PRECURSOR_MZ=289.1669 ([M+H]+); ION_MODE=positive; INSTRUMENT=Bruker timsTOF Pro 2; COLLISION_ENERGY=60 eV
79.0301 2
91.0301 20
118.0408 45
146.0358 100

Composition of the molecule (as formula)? C15H20N4O2. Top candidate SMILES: CC(C)COC1CCN(C(=O)c2cnn3cccnc23)C1.
